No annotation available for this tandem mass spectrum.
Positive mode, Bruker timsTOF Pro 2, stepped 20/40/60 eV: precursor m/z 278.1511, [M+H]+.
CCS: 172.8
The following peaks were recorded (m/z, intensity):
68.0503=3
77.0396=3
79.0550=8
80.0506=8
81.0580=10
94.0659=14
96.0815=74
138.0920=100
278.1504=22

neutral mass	277.1426
formula	C14H19N3O3
rdbe	7
smiles	COCc1cc(=O)n(Cc2ncc(C(C)(C)C)o2)cn1
